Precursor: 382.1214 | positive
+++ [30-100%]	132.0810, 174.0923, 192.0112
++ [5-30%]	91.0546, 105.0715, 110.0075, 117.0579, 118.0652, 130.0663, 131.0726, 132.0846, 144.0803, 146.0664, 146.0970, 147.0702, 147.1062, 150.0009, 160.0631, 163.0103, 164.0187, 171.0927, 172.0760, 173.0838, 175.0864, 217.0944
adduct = [M+H]+
neutral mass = 381.1147
formula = C20H19N3O3S
fragments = 192.0112 C9H6NO2S+, 174.0923 C11H12NO+, 146.0970 C10H12N+, 132.0810 C9H10N+, 105.0715 C8H9+
smiles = Cc1oc(-c2cccs2)nc1C(=O)NC(C)c1ccc2c(c1)CCC(=O)N2
instrument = Bruker timsTOF Pro 2
collision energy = 60 eV
ccs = 290.2
